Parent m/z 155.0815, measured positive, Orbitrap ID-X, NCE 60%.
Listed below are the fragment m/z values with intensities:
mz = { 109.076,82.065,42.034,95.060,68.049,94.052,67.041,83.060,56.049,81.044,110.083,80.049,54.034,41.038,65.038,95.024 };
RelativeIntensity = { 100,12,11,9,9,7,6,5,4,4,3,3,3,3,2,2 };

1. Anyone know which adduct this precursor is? [M+H]+
2. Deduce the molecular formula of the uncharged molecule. C7H10N2O2
3. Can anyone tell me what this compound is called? 2-(1-methyl-1H-pyrazol-5-yl)propanoic acid
4. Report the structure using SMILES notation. CC(C(=O)O)c1ccnn1C
